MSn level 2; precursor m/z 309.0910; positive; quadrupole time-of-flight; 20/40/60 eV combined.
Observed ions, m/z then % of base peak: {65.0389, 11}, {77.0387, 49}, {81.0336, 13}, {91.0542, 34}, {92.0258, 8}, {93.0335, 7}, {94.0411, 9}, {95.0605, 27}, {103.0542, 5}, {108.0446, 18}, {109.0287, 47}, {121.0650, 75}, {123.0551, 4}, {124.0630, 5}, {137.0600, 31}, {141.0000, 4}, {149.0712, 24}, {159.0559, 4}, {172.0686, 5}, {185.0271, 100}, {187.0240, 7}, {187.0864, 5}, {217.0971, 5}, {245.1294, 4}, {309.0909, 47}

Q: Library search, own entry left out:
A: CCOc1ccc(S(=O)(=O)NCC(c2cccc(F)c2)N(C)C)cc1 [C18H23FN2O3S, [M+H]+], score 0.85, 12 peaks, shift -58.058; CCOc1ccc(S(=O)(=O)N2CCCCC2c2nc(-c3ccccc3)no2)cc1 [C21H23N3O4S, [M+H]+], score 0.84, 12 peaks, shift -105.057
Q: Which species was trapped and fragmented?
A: [M+H]+
Q: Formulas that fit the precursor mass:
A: C10H19ClF2O6 (-0.3 ppm), C14H16N2O4S (+2.1 ppm), C15H12N6S (-2.2 ppm), C15H17O5P (+7.7 ppm); 62 CHNOPSFCl formulas within 10 ppm
Q: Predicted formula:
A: C14H16N2O4S
Q: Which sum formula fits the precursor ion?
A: C14H17N2O4S+
Q: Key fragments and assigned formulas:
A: 185.0271 C8H9O3S+, 121.0650 C8H9O+, 95.0605 C5H7N2+, 91.0542 C7H7+, 77.0387 C6H5+
Q: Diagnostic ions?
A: 77.0387 = phenyl
Q: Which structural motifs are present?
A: sulfonamide, benzene ring
Q: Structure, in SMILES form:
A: CCOc1ccc(S(=O)(=O)Nc2nocc2C2CC2)cc1
